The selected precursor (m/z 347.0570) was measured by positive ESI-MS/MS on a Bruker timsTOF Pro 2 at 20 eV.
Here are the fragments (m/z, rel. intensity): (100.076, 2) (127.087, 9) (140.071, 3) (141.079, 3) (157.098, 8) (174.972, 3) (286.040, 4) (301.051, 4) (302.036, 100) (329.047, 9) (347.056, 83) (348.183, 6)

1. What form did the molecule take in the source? [M+H]+
2. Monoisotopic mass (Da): 346.0487
3. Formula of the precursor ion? C14H17Cl2N2O4+
4. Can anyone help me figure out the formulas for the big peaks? 329.047 C14H15Cl2N2O3+; 302.036 C13H14Cl2NO3+; 127.087 C6H11N2O+
5. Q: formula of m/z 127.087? C6H11N2O+
6. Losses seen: H2O (water) to 329.047; CH3NO (formamide (or NH3 + CO)) to 302.036
7. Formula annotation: C14H16Cl2N2O4
8. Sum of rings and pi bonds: 7
9. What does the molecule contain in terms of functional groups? amide, alcohol, benzene ring, piperidine, aryl chloride
10. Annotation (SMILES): NC(=O)C1(O)CCCN(C(=O)COc2ccc(Cl)c(Cl)c2)C1
